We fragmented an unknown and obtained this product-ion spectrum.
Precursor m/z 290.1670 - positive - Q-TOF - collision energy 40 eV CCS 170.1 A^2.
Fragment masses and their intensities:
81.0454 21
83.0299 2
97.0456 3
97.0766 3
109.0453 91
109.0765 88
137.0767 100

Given [M+H]+, one obtains M = 290.1670 - 1.0073 = 289.1597 Da.
Accurate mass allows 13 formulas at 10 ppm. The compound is C16H20FN3O (+2.4 ppm, 8 rings plus double bonds).
Top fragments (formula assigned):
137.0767 C9H10F+, loss of C7H11N3O
109.0765 C6H9N2+, loss of C10H12FNO
109.0453 C7H6F+, loss of C9H15N3O; fluorobenzyl
97.0766 C5H9N2+, loss of C11H12FNO
97.0456 C6H6F+, loss of C10H15N3O
The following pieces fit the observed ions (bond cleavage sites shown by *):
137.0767 *C(C)(C)c1ccc(F)cc1
109.0765 *Cc1nccn1CC
97.0766 *c1nccn1CC
97.0456 *c1ccc(F)cc1
The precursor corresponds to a C16H20FN3O species with structure CCn1ccnc1CNC(=O)C(C)(C)c1ccc(F)cc1.
